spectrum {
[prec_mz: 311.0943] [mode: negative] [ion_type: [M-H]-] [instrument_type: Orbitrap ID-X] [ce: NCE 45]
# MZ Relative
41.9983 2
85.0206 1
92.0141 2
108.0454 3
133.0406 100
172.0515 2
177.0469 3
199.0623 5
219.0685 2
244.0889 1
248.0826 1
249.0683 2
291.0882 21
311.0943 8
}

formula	C16H13FN4O2
smiles	Oc1cccc(Nc2ncc(F)c(Nc3cccc(O)c3)n2)c1
